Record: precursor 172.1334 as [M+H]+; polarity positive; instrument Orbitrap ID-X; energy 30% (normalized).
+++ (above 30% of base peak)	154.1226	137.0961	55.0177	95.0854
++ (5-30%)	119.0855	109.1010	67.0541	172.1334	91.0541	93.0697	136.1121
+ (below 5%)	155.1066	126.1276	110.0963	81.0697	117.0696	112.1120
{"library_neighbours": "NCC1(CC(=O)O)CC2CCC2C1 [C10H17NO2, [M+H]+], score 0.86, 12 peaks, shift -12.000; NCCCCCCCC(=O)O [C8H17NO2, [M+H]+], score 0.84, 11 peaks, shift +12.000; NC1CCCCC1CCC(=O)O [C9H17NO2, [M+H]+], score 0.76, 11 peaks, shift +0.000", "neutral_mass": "171.1259", "formula": "C9H17NO2", "precursor_ion": "C9H18NO2+", "class": "Carboxylic acids and derivatives / Amino acids, peptides, and analogues", "name": "gabapentin", "smiles": "NCC1(CC(=O)O)CCCCC1"}
